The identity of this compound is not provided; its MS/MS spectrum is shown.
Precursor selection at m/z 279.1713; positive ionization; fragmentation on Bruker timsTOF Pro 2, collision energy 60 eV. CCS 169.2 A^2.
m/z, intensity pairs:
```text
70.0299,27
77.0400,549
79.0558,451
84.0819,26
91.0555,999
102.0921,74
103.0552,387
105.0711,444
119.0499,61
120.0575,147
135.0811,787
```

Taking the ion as [M+H]+, the neutral mass is 279.1713 - 1.0073 = 278.1640 Da.
Elemental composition C15H22N2O3 (+3.5 ppm, RDBE 6), picked from 14 formulas within 10 ppm.
Working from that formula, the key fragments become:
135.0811 C9H11O+, loss of C6H12N2O2
120.0575 C8H8O+, loss of C7H15N2O2
119.0499 C8H7O+, loss of C7H16N2O2
105.0711 C8H9+, loss of C7H14N2O3
103.0552 C8H7+, loss of C7H16N2O3
102.0921 C5H12NO+, loss of C10H11NO2
91.0555 C7H7+, loss of C8H16N2O3; benzyl/tropylium
79.0558 C6H7+, loss of C9H16N2O3
77.0400 C6H5+, loss of C9H18N2O3; phenyl
Interpreted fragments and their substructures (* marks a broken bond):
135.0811 *Cc1cc(C)cc(OC)c1
120.0575 *c1cc(C)cc(OC)c1
119.0499 *c1cc(C)cc(OC)c1
105.0711 *Cc1cc(*)cc(C)c1
Result: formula C15H22N2O3, SMILES Cc1cc(CNC(=O)N2CCOCC2C)cc(OC)c1
